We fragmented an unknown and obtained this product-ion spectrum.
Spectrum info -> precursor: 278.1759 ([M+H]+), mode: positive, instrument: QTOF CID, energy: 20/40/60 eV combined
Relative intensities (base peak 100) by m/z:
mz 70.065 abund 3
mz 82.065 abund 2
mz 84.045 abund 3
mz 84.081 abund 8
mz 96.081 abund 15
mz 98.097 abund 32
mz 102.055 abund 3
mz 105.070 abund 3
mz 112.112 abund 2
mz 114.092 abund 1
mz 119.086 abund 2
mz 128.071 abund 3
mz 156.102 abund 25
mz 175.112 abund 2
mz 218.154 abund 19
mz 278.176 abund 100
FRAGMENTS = 218.154 C14H20NO+, 156.102 C8H14NO2+, 98.097 C6H12N+, 96.081 C6H10N+, 84.081 C5H10N+
NEUTRAL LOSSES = C2H4O2 (acetic acid) to 218.154
DIAGNOSTIC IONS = 84.081 = tetrahydropyridinium (piperidine type)
FORMULA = C16H23NO3
GROUPS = carboxylic acid, tertiary amine, benzene ring, piperidine
SMILES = Cc1ccc(C)c(OC2CCN(CCC(=O)O)CC2)c1
